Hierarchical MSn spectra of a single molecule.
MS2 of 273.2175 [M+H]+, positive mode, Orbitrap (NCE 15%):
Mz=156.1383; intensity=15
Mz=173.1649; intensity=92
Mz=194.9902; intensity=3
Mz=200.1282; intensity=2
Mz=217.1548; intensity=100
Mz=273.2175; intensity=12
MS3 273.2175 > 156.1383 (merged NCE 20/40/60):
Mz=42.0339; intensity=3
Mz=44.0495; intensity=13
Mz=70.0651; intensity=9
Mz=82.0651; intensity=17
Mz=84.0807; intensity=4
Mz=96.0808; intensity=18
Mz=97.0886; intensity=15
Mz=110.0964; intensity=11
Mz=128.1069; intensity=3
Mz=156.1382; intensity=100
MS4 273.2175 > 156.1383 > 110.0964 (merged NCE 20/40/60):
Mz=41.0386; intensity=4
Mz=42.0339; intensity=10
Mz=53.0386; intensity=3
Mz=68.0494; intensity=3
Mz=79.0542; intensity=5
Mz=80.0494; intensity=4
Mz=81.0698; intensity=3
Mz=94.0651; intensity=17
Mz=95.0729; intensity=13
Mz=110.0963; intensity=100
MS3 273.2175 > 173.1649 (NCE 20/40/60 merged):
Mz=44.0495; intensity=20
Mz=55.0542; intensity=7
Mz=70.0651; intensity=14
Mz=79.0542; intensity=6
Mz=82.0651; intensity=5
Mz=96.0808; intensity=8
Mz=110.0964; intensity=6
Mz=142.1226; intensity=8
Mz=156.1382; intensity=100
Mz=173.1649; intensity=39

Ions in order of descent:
C14H29N2O3+ -(C5H11NO2)-> C9H18NO+ -(C2H6O)-> C7H12N+
C14H29N2O3+ -(C5H8O2)-> C9H21N2O+
{"formula": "C14H28N2O3", "smiles": "CN(C(=O)OC(C)(C)C)C(CN)CC1CCCOC1"}
